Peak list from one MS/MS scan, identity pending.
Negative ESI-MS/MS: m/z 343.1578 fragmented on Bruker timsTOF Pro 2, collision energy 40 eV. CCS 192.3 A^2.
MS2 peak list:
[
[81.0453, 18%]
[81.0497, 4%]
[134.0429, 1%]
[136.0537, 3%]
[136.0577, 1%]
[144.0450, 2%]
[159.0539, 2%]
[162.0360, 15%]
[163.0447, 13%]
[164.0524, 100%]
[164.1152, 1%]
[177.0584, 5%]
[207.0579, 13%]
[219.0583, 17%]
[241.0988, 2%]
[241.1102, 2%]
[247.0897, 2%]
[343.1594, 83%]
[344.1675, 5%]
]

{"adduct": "[M-H]-", "neutral_mass": "344.1649", "precursor_ion": "C18H20FN4O2-", "fragments": "219.0583 C11H8FN2O2-, 207.0579 C10H8FN2O2-, 164.0524 C9H7FNO-, 162.0360 C9H5FNO-, 81.0453 C4H5N2-", "formula": "C18H21FN4O2", "smiles": "Cc1nccn1CC(C)CNC(=O)c1cc2c(cc1F)NC(=O)CC2"}
